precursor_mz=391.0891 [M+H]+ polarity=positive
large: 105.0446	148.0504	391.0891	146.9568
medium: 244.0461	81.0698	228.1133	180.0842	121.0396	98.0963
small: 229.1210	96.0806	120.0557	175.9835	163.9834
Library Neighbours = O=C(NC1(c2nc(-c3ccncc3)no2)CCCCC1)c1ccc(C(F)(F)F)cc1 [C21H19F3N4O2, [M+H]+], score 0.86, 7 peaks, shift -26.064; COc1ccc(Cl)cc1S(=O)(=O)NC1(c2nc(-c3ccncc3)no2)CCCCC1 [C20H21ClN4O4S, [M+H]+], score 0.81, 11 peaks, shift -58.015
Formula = C17H18N4O3S2
Fragments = 244.0461 C10H14NO2S2+, 228.1133 C13H14N3O+, 148.0504 C7H6N3O+, 146.9568 C4H3O2S2+, 81.0698 C6H9+
Rdbe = 11
Smiles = O=S(=O)(NC1(c2nc(-c3cccnc3)no2)CCCCC1)c1cccs1
Instrument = Orbitrap ID-X
Collision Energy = NCE 45
